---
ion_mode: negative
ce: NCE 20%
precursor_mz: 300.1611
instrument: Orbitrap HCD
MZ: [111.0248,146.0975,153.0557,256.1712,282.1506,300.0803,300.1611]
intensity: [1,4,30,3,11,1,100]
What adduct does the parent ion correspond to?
[M-H]-
Monoisotopic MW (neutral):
301.1678
Formulas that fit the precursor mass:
C9H25FN5O3P (+1.6 ppm), C18H23NO3 (+1.9 ppm), C8H21F2N7O3 (+3.3 ppm); 10 CHNOPSFCl formulas within 5 ppm
Formula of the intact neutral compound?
C18H23NO3
List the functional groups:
carboxylic acid, amide, benzene ring
Candidate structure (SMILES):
O=C(O)C1CCCCC1C(=O)Nc1cccc2c1CCCC2
